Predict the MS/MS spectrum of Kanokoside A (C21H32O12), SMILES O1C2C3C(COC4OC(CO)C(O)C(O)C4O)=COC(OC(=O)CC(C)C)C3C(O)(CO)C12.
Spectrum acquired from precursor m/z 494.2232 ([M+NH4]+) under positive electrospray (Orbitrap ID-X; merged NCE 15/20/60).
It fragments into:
strong (>30%): 195.0652
medium (5-30%): 79.0540 85.0281 91.0540 93.0697 95.0489 103.0539 121.0646 149.0597 177.0548 213.0761 392.1551
